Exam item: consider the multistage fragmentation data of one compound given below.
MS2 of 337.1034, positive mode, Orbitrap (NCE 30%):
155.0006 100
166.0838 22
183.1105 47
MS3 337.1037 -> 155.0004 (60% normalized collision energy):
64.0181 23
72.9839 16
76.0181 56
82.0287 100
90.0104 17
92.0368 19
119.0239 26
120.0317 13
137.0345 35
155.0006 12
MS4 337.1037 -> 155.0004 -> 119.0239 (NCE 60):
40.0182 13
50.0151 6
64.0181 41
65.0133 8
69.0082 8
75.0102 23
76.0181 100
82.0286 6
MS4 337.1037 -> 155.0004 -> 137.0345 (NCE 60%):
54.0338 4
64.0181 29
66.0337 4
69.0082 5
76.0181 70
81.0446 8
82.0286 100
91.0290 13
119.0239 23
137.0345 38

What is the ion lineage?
C13H17ClF3N4O+ -(C7H13F3N2)-> C6H4ClN2O+ -(ClH)-> C6H3N2O+
adduct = [M+H]+
formula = C13H16ClF3N4O
smiles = n1cc(Cl)cc(NC(=O)NCC2CCN(CC(F)(F)F)C2)c1
